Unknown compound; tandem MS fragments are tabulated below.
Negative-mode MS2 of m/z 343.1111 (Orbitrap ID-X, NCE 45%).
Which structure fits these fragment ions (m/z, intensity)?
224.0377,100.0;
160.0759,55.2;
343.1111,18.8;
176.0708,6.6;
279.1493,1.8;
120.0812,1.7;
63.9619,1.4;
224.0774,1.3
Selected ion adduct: [M-H]-. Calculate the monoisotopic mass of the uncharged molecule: 344.1195. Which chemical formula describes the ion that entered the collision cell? C18H19N2O3S-. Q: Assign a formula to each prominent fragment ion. 224.0377 C10H10NO3S-; 160.0759 C10H10NO-. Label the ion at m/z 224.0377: C10H10NO3S-. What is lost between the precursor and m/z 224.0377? C8H9N. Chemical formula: C18H20N2O3S. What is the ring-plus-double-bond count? 10. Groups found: lactam; aniline nitrogen; sulfonamide; benzene ring. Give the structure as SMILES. Cc1cccc(C)c1NS(=O)(=O)c1ccc(C2CNC(=O)C2)cc1.
